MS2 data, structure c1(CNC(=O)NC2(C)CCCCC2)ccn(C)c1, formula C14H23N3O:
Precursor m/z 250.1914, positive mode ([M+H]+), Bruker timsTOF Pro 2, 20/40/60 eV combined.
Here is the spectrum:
Product m/z = 78.0349 82.0662 93.0578 94.0657
intensity = 3 7 5 100
CCS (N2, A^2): 160.6
